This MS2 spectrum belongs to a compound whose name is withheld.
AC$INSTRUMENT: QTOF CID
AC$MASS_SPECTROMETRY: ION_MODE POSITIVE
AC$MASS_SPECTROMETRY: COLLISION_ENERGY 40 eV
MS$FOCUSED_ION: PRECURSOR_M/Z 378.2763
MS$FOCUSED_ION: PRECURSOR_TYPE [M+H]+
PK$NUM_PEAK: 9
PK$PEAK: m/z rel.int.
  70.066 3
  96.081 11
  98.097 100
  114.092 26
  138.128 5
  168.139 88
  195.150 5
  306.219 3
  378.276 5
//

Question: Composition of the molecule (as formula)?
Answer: C21H35N3O3
Question: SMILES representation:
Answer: O=C(CN1CCC(OCC2CC2)CC1)N1CCC(C(=O)N2CCCC2)CC1
